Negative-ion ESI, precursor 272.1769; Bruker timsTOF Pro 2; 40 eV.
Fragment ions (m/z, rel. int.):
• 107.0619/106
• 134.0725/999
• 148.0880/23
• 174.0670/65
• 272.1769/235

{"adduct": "[M-H]-", "candidate_formulas": "C16H23N3O (+0.2 ppm), C11H23F4N3 (+5.0 ppm), C14H28NO2P (-5.8 ppm), C9H20FN9 (+5.9 ppm), C15H28ClNO (-6.5 ppm); 6 CHNOPSFCl formulas within 10 ppm", "formula": "C16H23N3O", "smiles": "O=C(CCCC1CCCC1)Nc1cnc(C2CC2)nc1"}
